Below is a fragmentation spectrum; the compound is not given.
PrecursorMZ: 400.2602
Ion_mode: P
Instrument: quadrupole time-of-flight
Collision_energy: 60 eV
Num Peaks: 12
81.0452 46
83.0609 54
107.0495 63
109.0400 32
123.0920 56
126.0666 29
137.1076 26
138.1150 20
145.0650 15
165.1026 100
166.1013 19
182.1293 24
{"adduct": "[M+H]+", "neutral_mass": "399.2522", "precursor_ion": "C23H34N3O3+", "fragments": "165.1026 C9H13N2O+; 123.0920 C7H11N2+; 107.0495 C7H7O+; 83.0609 C4H7N2+; 81.0452 C4H5N2+", "formula": "C23H33N3O3", "smiles": "CCOc1ccc(C2(CNC(=O)c3cc(C(C)(C)C)nn3C)CCOCC2)cc1"}
